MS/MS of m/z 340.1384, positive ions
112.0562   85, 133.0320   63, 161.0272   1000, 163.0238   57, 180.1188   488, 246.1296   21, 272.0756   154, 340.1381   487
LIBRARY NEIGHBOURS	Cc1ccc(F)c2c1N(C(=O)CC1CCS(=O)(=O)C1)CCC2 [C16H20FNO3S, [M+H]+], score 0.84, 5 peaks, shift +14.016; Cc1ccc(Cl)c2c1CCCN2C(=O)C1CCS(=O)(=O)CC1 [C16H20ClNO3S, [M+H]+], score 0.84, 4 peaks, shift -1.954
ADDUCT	[M+H]+
FORMULA	C17H22FNO3S
FRAGMENTS	272.0756 C12H15FNO3S+; 180.1188 C11H15FN+; 161.0272 C6H9O3S+; 133.0320 C5H9O2S+; 112.0562 C6H7FN+
NAME	N-cyclopentyl-2-(1,1-dioxo-1lambda6-thiolan-3-yl)-N-(2-fluorophenyl)acetamide
SMILES	O=C(CC1CCS(=O)(=O)C1)N(c1ccccc1F)C1CCCC1
INSTRUMENT	Bruker timsTOF Pro 2
COLLISION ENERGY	20 eV
CCS	174.8
